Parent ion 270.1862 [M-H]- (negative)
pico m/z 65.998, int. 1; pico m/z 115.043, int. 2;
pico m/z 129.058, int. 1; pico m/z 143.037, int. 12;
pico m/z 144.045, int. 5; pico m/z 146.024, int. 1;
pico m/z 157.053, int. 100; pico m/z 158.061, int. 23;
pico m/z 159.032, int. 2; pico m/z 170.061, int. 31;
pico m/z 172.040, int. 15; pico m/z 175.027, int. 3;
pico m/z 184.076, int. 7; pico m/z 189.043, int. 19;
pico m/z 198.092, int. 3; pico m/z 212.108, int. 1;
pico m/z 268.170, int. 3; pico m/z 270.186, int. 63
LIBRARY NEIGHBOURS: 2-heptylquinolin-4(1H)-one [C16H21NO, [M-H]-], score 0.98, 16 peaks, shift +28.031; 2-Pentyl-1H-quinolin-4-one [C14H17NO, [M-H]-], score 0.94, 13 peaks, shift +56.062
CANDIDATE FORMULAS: C18H25NO (-0.5 ppm), C8H23F2N7O (+1.0 ppm), C13H25F4N (+4.3 ppm), C15H26FNO2 (-4.7 ppm)
FORMULA: C18H25NO
FRAGMENTS: 184.076 C12H10NO-; 170.061 C11H8NO-; 158.061 C10H8NO-; 157.053 C10H7NO-; 144.045 C9H6NO-; 143.037 C9H5NO-
CLASS: Organoheterocyclic compounds > Quinolines and derivatives
GROUPS: benzene ring; pyridine; long alkyl chain
SMILES: CCCCCCCCCc1cc(=O)c2ccccc2[nH]1
NAME: 2-Nonylquinolin-4(1h)-One
INSTRUMENT: Orbitrap ID-X
COLLISION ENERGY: 60% (normalized)
